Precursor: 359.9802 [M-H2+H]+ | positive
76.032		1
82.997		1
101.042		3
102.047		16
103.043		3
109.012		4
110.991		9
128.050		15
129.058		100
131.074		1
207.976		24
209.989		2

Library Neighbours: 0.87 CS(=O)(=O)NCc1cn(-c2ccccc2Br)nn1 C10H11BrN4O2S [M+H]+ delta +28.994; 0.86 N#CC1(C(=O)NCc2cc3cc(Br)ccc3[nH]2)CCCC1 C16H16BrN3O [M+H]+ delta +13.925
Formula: C15H12BrN3OS
Fragments: 207.976 C9H7BrN+; 129.058 C9H7N+; 102.047 C8H6+
Groups: aniline nitrogen, benzene ring, thiophene, aryl bromide
Smiles: Brc1ccc2c(c1)N(Cc1nnc(-c3cccs3)o1)CC2
Instrument: Bruker timsTOF Pro 2
Collision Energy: 60 eV
Ccs: 173.8
